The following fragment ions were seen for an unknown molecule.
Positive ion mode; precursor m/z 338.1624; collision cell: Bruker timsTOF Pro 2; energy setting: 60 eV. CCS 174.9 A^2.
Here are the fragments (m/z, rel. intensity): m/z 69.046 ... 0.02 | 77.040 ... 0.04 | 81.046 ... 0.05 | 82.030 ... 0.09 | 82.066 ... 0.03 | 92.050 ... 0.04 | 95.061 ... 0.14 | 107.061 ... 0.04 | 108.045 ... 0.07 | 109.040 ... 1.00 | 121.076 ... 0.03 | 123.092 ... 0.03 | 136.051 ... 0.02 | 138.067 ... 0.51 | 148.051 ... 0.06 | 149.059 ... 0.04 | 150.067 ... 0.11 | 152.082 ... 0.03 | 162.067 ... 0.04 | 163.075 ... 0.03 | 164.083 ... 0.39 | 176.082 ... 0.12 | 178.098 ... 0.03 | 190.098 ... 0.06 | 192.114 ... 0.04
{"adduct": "[M+H]+", "formula": "C18H19N5O2", "smiles": "COc1ccnc(N2CCC(c3nc(-c4ccccc4)no3)CC2)n1"}
